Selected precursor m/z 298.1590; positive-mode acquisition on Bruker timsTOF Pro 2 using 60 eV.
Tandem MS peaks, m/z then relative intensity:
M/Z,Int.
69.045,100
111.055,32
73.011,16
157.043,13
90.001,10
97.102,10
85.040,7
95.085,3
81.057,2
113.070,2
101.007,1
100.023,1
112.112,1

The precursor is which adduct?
[M+H]+
Elemental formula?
C14H23N3O2S
Annotated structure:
Cc1noc(C(C)SCC(=O)NC2CCCCC2C)n1
